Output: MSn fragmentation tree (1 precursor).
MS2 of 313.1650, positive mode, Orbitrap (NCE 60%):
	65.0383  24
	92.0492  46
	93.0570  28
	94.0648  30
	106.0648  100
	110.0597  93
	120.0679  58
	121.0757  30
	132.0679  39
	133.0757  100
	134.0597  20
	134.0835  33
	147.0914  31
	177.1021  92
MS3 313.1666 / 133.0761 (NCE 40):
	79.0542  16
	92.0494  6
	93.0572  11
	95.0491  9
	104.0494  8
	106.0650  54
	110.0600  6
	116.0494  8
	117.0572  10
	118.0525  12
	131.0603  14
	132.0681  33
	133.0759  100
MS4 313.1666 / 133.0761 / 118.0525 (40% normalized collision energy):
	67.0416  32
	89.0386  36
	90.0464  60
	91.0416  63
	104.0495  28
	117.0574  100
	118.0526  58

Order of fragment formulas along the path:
C17H21N4O2+, minus C9H12N2O2 gives C8H9N2+, minus CH3 gives C7H6N2+
Ion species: [M+H]+
What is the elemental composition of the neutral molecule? C17H20N4O2
Structure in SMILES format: Cc1cccc(C(=O)NCc2cccc(N3CCOCC3)n2)n1
